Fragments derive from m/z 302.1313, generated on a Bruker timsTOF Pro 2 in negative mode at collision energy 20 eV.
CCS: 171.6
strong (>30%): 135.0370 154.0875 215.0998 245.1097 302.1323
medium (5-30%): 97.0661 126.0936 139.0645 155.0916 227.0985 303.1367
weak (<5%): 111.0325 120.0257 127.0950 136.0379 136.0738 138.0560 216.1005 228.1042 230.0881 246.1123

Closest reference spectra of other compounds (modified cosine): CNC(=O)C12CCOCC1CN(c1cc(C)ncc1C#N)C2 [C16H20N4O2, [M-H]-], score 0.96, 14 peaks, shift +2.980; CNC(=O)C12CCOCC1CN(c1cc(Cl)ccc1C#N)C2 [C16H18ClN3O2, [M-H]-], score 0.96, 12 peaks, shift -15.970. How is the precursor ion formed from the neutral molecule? [M-H]-. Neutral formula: C16H18FN3O2. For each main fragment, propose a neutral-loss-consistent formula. 245.1097 C14H14FN2O-, 215.0998 C13H12FN2-, 154.0875 C8H12NO2-, 135.0370 C7H4FN2-, 126.0936 C7H12NO-. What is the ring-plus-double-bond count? 9. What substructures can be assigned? amide, aniline nitrogen, nitrile, benzene ring, pyrrolidine, aryl fluoride. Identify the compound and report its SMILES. CNC(=O)C12CCOCC1CN(c1cccc(F)c1C#N)C2.
